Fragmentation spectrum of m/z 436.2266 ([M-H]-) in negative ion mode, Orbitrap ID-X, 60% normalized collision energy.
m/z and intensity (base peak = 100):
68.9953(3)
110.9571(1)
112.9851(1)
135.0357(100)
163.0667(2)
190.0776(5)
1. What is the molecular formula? C23H28FN7O
2. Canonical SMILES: c1(NC(=O)N2CCN(Cc3nnnn3-c3ccc(F)cc3)CC2)ccc(C(C)(C)C)cc1
